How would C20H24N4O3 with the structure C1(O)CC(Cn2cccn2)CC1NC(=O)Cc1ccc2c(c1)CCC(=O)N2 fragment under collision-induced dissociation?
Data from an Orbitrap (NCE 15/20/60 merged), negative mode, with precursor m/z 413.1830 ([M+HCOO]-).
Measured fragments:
41.9981/10 <CNO->
44.9977/38
67.0296/7 <C3H3N2->
158.0606/4 <C10H8NO->
160.0762/26 <C10H10NO->
206.0928/3 <C10H12N3O2->
367.1774/100 <C20H23N4O3->
